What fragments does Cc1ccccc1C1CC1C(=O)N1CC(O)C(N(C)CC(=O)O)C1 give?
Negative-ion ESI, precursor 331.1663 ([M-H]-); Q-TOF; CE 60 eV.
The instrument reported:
BEGIN PEAKS
82.019(9%)
88.041(8%) C3H6NO2-
96.045(18%) C5H6NO-
105.071(9%) C8H9-
107.038(6%) C6H5NO-
109.015(9%) C5H3NO2-
111.034(6%) C5H5NO2-
115.055(100%) C9H7-
129.070(62%) C10H9-
131.087(15%) C10H11-
141.072(8%) C11H9-
157.065(58%) C11H9O-
158.073(6%) C11H10O-
173.097(17%) C12H13O-
175.077(12%)
198.095(8%)
END PEAKS
